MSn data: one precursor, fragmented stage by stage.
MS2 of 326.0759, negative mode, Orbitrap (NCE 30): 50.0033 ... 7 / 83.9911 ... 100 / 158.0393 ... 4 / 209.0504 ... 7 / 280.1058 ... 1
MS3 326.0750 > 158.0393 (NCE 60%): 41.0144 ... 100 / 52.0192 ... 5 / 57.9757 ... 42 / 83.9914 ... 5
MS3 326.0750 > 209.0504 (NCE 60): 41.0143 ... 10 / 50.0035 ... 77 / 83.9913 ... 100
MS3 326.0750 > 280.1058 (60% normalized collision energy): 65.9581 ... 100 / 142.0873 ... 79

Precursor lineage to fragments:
C12H16N5O2S2- -(C7H8N2OS)-> C5H8N3OS-
C12H16N5O2S2- -(C4H7NOS)-> C8H9N4OS-
1. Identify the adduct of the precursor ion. [M-H]-
2. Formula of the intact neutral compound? C12H17N5O2S2
3. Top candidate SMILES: COCCc1nsc(NC(C)CNC(=O)c2ccsn2)n1
